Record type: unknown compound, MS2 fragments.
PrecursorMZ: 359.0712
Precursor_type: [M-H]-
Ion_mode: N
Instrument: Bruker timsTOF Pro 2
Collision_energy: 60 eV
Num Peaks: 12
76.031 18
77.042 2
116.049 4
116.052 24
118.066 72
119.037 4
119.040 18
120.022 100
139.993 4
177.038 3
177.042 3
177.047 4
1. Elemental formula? C17H16N2O5S
2. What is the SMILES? NC(=O)COC(=O)c1cccc(S(=O)(=O)N2CCc3ccccc32)c1
